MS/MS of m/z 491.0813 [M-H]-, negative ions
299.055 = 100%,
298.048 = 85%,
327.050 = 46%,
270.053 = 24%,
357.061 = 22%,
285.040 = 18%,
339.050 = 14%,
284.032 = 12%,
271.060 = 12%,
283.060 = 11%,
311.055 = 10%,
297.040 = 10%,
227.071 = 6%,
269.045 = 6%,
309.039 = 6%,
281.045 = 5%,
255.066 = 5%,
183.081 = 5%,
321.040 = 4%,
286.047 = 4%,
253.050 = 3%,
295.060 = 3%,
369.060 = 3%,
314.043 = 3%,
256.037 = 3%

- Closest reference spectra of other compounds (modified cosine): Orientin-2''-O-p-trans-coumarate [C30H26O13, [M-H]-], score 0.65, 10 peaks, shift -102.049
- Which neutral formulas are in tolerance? C22H25ClF3O3PS (-3.4 ppm), C22H20O13 (-3.7 ppm), C24H23ClFO6P (-3.9 ppm), C22H11F3N8O3 (-4.2 ppm); 269 CHNOPSFCl formulas within 5 ppm
- Molecular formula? C22H20O13
- Which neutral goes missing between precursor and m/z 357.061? C4H6O5
- What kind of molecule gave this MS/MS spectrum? Benzenoids > Anthracenes
- Moieties: carboxylic acid, ketone, phenol, alcohol, benzene ring
- Tentative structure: Cc1c(C(=O)O)c(O)cc2c1C(=O)c1c(O)c(C3OC(CO)C(O)C(O)C3O)c(O)c(O)c1C2=O
- Which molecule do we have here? Carminic acid
- Which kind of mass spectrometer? Orbitrap ID-X
- CE: NCE 60%
